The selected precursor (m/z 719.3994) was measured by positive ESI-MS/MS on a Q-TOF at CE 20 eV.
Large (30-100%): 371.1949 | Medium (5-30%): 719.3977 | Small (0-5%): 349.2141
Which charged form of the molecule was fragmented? [2M+Na]+. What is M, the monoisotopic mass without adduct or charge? 348.2049. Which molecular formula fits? C19H28N2O4. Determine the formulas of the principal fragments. 371.1949 C19H28N2NaO4+.
